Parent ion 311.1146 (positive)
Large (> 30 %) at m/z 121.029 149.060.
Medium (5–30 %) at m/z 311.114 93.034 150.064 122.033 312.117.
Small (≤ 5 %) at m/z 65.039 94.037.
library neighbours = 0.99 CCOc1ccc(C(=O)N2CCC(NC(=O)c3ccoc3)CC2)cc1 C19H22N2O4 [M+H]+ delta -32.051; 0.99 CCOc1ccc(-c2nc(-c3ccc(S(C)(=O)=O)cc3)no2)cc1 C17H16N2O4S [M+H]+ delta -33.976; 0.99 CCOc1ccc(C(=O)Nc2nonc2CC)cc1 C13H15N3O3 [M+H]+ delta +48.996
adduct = [M+H]+
formula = C16H14N4O3
groups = ester; benzene ring
smiles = CCOc1ccc(C(=O)Oc2ccc(-n3cnnn3)cc2)cc1
instrument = Bruker timsTOF Pro 2
collision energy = stepped 20/40/60 eV
ccs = 295.1
